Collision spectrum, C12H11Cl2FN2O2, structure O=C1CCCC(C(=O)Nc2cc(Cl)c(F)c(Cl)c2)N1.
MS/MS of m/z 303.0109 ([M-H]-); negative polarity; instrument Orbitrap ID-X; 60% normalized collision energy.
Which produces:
m/e | 40.019 | 41.998 | 81.034 | 96.045 | 177.963
height | 2 | 11 | 3 | 12 | 100
assignment | C2H2N- | CNO- | C5H5O- | C5H6NO- | C6H3Cl2FN-
